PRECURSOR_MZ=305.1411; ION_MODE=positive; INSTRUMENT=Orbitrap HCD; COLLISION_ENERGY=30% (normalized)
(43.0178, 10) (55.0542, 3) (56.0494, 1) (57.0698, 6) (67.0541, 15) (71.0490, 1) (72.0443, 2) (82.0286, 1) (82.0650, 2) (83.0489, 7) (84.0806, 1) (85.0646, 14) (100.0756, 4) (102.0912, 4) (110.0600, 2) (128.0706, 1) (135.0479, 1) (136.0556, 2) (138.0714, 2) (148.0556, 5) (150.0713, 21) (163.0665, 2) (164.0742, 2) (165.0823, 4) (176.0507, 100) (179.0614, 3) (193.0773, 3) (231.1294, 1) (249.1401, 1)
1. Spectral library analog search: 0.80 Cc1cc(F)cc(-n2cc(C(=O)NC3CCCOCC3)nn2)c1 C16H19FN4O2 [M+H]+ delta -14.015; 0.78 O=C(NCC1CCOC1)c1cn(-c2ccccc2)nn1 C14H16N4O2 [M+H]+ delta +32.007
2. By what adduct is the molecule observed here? [M+H]+
3. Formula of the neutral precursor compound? C15H17FN4O2
4. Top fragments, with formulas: 85.0646 C5H9O+, 67.0541 C5H7+, 43.0178 C2H3O+
5. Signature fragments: 57.0698 = butyl cation
6. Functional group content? amide, benzene ring, aryl fluoride
7. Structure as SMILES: Cc1cc(F)ccc1-n1cc(C(=O)NCC2CCCO2)nn1
